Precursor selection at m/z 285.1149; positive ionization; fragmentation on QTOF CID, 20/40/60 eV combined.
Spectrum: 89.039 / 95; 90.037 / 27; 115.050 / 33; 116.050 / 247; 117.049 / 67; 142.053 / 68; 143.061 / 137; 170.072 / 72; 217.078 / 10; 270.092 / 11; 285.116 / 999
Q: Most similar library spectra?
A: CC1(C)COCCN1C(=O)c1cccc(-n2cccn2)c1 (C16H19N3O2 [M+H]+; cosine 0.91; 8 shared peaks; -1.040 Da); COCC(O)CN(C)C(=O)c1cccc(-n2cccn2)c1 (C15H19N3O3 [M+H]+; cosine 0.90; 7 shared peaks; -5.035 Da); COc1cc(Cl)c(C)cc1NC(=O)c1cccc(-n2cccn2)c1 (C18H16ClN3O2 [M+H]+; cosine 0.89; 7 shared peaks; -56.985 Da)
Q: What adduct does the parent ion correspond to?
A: [M+H]+
Q: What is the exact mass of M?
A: 284.1073
Q: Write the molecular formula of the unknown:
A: C15H13FN4O
Q: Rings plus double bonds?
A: 11
Q: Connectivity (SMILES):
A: CCc1ncnc(Oc2ccc(-n3cccn3)cc2)c1F
